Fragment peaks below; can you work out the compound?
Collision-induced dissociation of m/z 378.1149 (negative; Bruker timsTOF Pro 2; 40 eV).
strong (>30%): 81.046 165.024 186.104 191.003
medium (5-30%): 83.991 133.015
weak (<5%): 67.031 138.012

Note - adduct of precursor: [M-H]-. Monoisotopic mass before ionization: 379.1215. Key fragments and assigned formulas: 191.003 C7H3N4OS-; 186.104 C11H12N3-; 165.024 C6H5N4S-. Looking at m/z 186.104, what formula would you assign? C11H12N3-. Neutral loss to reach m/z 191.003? C11H13N3. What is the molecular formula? C18H17N7OS. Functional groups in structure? urea, benzene ring, pyrazole, thiazole. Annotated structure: O=C(Nc1c[nH]nc1-c1nccs1)N(Cc1ccccc1)Cc1cc[nH]n1.
